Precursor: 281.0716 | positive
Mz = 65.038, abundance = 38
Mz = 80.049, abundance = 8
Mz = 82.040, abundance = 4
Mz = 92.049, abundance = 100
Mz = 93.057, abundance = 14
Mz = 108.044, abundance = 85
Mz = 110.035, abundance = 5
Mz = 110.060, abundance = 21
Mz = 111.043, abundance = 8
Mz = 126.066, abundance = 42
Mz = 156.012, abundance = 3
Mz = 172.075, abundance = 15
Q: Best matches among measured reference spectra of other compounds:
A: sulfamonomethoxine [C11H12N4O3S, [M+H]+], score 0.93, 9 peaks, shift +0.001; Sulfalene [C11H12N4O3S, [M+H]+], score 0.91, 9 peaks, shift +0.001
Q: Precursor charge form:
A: [M+H]+
Q: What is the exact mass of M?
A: 280.0630
Q: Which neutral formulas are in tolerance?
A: C8H13FN4O4S (+0.6 ppm), C9H17N2O4PS (-1.2 ppm), C6H15F3N4OS2 (+1.4 ppm), C11H12N4O3S (+4.7 ppm); 22 CHNOPSFCl formulas within 5 ppm
Q: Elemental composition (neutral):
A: C11H12N4O3S
Q: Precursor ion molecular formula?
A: C11H13N4O3S+
Q: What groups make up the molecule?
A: methoxy; aniline nitrogen; sulfonamide; benzene ring; pyrimidine
Q: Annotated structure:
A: COc1cnc(NS(=O)(=O)c2ccc(N)cc2)nc1
Q: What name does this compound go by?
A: sulfameter
Q: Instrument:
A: Orbitrap ID-X
Q: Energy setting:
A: NCE 60
